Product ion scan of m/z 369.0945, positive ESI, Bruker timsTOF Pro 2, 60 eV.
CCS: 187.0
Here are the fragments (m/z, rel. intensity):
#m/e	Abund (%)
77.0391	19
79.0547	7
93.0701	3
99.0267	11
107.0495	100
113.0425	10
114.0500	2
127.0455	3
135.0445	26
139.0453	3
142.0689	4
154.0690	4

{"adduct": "[M+H]+", "neutral_mass": "368.0864", "formula": "C16H20N2O4S2", "fragments": "135.0445 C8H7O2+; 113.0425 C6H9S+; 107.0495 C7H7O+; 79.0547 C6H7+; 77.0391 C6H5+", "smiles": "CC(C)(C)c1csc(CNS(=O)(=O)Cc2ccc(C(=O)O)cc2)n1"}
